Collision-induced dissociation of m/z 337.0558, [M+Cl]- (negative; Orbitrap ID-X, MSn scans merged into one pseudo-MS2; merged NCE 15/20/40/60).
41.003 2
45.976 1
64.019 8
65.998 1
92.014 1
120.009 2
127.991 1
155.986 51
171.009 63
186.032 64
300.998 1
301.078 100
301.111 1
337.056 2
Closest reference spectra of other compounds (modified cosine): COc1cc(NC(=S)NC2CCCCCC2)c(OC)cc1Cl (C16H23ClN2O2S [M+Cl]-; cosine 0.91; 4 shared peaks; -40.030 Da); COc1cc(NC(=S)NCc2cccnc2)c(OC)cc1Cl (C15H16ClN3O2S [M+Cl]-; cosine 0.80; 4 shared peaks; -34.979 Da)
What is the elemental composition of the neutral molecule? C13H19ClN2O2S
Interpreted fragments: 301.078 C13H18ClN2O2S-, 186.032 C8H9ClNO2-
Functional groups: methoxy, aniline nitrogen, benzene ring, aryl chloride
SMILES: COc1cc(NC(=S)NCC(C)C)c(OC)cc1Cl
